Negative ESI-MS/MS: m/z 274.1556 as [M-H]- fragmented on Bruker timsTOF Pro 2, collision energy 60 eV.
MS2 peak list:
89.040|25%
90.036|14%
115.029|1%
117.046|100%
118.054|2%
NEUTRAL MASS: 275.1634
FORMULA: C15H21N3O2
FRAGMENTS: 117.046 C7H5N2-
SMILES: CCC(CC)(CNCc1cnn2ccccc12)C(=O)O
